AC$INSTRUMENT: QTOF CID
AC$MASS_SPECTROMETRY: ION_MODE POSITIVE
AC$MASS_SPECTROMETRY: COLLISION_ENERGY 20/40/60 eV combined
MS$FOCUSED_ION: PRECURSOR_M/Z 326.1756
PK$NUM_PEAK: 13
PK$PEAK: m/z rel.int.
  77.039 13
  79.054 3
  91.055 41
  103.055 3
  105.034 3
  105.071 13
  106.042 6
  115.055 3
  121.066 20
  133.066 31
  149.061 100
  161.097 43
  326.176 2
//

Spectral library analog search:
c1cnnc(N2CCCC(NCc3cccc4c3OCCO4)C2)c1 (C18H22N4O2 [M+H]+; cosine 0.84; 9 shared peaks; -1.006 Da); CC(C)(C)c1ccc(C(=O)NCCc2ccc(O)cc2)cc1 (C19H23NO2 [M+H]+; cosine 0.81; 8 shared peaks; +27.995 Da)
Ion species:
[M+H]+
Give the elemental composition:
C20H23NO3
Can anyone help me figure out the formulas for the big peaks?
161.097 C11H13O+; 149.061 C9H9O2+; 91.055 C7H7+
What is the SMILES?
CCOc1cccc(C2CC2NC(=O)c2ccc(C)c(OC)c2)c1
Compound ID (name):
N-[2-(3-ethoxyphenyl)cyclopropyl]-3-methoxy-4-methylbenzamide
